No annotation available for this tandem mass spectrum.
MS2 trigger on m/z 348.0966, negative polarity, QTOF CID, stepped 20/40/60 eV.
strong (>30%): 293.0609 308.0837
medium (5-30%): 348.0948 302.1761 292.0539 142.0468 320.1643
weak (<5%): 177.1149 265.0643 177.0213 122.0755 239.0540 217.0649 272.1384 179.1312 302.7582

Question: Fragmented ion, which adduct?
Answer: [M-H]-
Question: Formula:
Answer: C17H14F3N3O2
Question: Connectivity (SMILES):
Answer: COc1ccc(C(NC(=O)c2ccc3nccn3c2)C(F)(F)F)cc1
